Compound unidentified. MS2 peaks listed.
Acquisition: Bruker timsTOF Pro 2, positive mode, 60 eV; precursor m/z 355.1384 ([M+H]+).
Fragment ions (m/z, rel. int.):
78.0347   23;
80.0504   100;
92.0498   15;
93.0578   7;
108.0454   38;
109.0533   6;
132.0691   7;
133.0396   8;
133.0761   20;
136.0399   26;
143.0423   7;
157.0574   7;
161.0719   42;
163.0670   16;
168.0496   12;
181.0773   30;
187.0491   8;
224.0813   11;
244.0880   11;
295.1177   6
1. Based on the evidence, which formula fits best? C16H17F3N4O2
2. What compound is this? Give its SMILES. Cn1ccc(C(=O)N2CCCC(c3ncc(C(F)(F)F)[nH]3)C2)cc1=O
